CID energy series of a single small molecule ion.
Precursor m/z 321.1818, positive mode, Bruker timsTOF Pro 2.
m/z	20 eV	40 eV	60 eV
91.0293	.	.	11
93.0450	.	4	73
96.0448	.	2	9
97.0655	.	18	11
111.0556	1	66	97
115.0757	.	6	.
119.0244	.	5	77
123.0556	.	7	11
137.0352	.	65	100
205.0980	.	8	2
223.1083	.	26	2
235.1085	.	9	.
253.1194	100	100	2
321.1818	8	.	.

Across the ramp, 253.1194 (C12H17N2O4+) is the base peak at the low end and 137.0352 (C6H5N2O2+) at the high end.
Adduct	[M+H]+
Fragments	253.1194 C12H17N2O4+; 223.1083 C11H15N2O3+; 137.0352 C6H5N2O2+; 123.0556 C6H7N2O+; 119.0244 C6H3N2O+; 111.0556 C5H7N2O+; 97.0655 C6H9O+; 93.0450 C5H5N2+
Formula	C17H24N2O4
Smiles	C(O)C1(C(=O)Nc2ccc(OC3CCCC3)nc2)CCOCC1
